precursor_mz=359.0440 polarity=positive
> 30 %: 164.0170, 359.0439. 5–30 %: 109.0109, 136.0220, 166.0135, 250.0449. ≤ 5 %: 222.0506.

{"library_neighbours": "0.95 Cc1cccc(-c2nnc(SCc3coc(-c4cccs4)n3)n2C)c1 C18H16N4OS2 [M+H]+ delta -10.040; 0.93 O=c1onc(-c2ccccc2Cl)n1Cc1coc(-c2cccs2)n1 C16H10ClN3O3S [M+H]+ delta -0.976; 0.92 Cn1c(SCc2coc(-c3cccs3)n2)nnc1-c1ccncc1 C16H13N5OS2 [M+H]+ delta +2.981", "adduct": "[M+H]+", "formula": "C16H11FN4OS2", "precursor_ion": "C16H12FN4OS2+", "fragments": "164.0170 C8H6NOS+; 136.0220 C7H6NS+", "smiles": "c1(F)ccccc1-c1nnc(SCc2coc(-c3cccs3)n2)[nH]1", "instrument": "Bruker timsTOF Pro 2", "collision_energy": "20 eV", "ccs": "178.6"}
